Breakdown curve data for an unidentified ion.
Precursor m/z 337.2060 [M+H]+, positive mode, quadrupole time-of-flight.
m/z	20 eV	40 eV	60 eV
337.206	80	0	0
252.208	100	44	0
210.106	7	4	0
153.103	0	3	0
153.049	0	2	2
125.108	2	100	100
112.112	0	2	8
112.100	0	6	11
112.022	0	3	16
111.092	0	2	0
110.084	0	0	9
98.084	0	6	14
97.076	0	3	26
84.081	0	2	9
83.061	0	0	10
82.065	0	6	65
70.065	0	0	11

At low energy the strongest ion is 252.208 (C14H26N3O+), but at high energy 125.108 (C7H13N2+) outgrows it.
Determine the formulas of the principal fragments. 252.208 C14H26N3O+, 125.108 C7H13N2+, 112.100 C6H12N2+, 112.022 C5H6NS+, 98.084 C5H10N2+, 97.076 C5H9N2+, 82.065 C5H8N+, 70.065 C4H8N+. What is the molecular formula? C17H28N4OS. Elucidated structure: CC(c1nccs1)N1CCN(CC(=O)N2CCCCC2C)CC1. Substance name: 1-(2-methylpiperidin-1-yl)-2-{4-[1-(1,3-thiazol-2-yl)ethyl]piperazin-1-yl}ethan-1-one.
